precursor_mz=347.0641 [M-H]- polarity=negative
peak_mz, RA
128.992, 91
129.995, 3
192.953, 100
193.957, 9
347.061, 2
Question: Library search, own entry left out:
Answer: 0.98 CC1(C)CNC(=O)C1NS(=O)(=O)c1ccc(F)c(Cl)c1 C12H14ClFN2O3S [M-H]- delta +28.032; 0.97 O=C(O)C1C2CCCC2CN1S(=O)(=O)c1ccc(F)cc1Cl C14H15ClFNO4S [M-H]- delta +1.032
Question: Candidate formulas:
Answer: C9H15F3N4O5S (-0.4 ppm), C14H18ClFN2O3S (+0.9 ppm), C14H16Cl2F2N4 (-1.8 ppm), C19H18Cl2O2 (+8.6 ppm); 117 CHNOPSFCl formulas within 10 ppm
Question: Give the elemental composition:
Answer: C14H18ClFN2O3S
Question: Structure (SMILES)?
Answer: c1cc(S(=O)(=O)NCC(=O)N2CCCCCC2)cc(Cl)c1F
Question: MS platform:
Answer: Bruker timsTOF Pro 2
Question: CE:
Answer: 40 eV
Question: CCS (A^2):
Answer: 176.5
